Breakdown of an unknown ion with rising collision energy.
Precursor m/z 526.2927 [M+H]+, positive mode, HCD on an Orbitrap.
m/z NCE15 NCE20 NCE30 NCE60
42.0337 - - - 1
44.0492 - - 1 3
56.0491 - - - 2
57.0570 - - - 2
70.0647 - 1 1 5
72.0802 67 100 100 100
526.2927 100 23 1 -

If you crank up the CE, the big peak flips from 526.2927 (C30H36N7O2+) to 72.0802 (C4H10N+).
Formula:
C30H35N7O2
Q: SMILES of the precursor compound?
C=CC(=O)Nc1cc(Nc2nccc(-c3cn(C4CC4)c4ccccc34)n2)c(OC)cc1N(C)CCN(C)C
Compound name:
Almonertinib
